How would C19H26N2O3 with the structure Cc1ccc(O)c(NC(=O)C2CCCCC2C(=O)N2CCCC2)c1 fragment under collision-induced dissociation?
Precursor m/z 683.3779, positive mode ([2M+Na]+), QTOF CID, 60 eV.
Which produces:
208.132:2 230.117:8[C14H16NO2+] 282.110:13[C15H17NNaO3+] 353.183:100[C19H26N2NaO3+]
Ion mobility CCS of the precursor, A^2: 257.5
